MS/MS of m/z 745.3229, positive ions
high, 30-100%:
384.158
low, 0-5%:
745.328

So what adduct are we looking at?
[2M+Na]+
MolecularFormula:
C23H23NO3
Which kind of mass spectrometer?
Bruker timsTOF Pro 2
Which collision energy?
20 eV
CCS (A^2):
241.5
